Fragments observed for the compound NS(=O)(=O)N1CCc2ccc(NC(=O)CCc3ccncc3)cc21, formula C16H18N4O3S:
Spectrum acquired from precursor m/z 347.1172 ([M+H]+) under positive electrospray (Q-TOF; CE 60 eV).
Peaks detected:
- SMALL: 77.0384 [C6H5+] 78.0347 [C5H4N+] 93.0576 [C6H7N+] 240.1268 [C15H16N2O+]
- MEDIUM: 134.0841 [C8H10N2+] 266.1304 [C16H16N3O+]
- LARGE: 106.0660 [C7H8N+] 133.0766 [C8H9N2+]
CCS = 169.3
